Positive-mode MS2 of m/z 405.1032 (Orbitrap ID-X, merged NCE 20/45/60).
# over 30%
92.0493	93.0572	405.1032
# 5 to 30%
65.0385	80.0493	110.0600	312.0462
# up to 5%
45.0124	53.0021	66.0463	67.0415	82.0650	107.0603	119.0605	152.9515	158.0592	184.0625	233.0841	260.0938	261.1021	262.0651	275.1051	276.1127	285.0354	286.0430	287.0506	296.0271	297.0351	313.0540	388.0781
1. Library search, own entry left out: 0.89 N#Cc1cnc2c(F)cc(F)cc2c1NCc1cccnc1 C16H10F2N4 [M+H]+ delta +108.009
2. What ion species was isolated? [M+H]+
3. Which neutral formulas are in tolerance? C20H21ClN2O3S (-0.5 ppm), C21H14ClFN6 (+1.7 ppm), C15H18F2N4O5S (-1.7 ppm), C16H19F2N2O6P (+2.6 ppm); 111 CHNOPSFCl formulas within 5 ppm
4. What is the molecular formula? C21H14ClFN6
5. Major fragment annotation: 312.0462 C15H8ClFN5+; 297.0351 C15H7ClFN4+; 92.0493 C6H6N+; 80.0493 C5H6N+
6. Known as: Tpl2 Kinase Inhibitor
7. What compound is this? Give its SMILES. N#Cc1cnc2cnc(NCc3cccnc3)cc2c1Nc1ccc(F)c(Cl)c1
